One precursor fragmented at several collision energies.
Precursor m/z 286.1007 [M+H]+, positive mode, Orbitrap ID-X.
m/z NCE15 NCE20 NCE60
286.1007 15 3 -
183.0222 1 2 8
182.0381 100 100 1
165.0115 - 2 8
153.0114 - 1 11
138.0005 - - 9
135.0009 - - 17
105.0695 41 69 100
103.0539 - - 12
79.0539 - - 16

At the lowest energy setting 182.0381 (C7H8N3OS+) is the base peak; at the highest, 105.0695 (C8H9+) is.
{"formula": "C15H15N3OS", "smiles": "CC(NCc1nc(=O)c2sccc2[nH]1)c1ccccc1"}
